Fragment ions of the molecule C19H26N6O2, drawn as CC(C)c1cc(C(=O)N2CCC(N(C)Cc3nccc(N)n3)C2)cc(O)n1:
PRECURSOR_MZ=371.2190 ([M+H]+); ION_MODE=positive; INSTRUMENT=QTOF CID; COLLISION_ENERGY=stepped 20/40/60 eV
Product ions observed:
# S [over 30%]
164.0712 [C9H10NO2+] 371.2200 [C19H27N6O2+]
# M [5 to 30%]
93.0702 96.0559 [C4H6N3+] 123.0668 [C5H7N4+] 136.0763 [C8H10NO+] 137.0827 [C6H9N4+] 138.0903 [C8H12NO+] 139.0984 [C6H11N4+] 233.1291 [C13H17N2O2+]
# W [up to 5%]
67.0545 [C5H7+] 77.0390 91.0547 108.0811 [C7H10N+] 109.0640 112.0758 [C6H10NO+]
